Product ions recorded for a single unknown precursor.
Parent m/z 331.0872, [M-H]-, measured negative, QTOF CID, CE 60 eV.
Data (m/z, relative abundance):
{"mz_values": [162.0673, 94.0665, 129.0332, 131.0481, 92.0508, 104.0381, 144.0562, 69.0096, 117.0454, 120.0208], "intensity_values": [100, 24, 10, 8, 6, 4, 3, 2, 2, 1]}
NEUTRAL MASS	332.0943
PRECURSOR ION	C15H15N4O3S-
FRAGMENTS	162.0673 C8H8N3O-, 94.0665 C6H8N-, 92.0508 C6H6N-
FORMULA	C15H16N4O3S
RDBE	10
GROUPS	aniline nitrogen, nitrile, sulfonamide, benzene ring
SMILES	C(#N)C1(c2nc(-c3cccc(NS(C)(=O)=O)c3)no2)CCCC1
NAME	N-{3-[5-(1-cyanocyclopentyl)-1,2,4-oxadiazol-3-yl]phenyl}methanesulfonamide
